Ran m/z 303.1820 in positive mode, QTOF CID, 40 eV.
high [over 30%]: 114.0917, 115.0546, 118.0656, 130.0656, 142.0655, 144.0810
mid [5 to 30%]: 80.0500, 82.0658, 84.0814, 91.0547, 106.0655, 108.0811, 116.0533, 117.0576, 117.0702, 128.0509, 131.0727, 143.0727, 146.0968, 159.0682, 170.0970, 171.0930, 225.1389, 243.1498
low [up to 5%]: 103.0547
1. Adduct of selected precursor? [M+H]+
2. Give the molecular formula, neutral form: C16H22N4O2
3. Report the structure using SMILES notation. COCc1ccccc1-n1cc(CN2CCC(O)CC2)nn1
